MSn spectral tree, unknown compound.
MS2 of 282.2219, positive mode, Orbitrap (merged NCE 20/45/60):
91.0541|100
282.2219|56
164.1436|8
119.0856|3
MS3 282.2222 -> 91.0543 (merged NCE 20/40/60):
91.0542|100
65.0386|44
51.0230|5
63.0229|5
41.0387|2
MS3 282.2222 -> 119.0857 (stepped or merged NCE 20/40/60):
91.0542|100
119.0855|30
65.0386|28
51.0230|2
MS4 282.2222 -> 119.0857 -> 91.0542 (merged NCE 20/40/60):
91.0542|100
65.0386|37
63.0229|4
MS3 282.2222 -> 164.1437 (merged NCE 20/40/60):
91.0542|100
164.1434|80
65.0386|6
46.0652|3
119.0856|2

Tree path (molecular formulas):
C20H28N+ -(C13H21N)-> C7H7+
C20H28N+ -(C11H17N)-> C9H11+ -(C2H4)-> C7H7+
C20H28N+ -(C9H10)-> C11H18N+
{"adduct": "[M+H]+", "formula": "C20H27N", "class": "Benzene and substituted derivatives / Phenylpropylamines", "name": "Alverine", "smiles": "CCN(CCCc1ccccc1)CCCc1ccccc1"}
